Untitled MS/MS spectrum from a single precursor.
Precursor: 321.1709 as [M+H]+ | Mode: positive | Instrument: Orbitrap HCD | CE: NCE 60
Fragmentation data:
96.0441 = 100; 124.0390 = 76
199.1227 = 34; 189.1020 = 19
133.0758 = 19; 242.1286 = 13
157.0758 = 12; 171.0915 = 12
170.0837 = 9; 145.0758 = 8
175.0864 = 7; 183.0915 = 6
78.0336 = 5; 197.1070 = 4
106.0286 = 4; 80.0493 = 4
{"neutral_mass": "320.1637", "fragments": "242.1286 C14H16N3O+, 199.1227 C13H15N2+, 189.1020 C11H13N2O+, 133.0758 C8H9N2+, 96.0441 C5H6NO+", "formula": "C19H20N4O", "rdbe": "12", "name": "[2-(1-methyl-1H-benzimidazol-2-yl)piperidin-1-yl](pyridin-2-yl)methanone", "smiles": "Cn1c(C2CCCCN2C(=O)c2ccccn2)nc2ccccc21"}
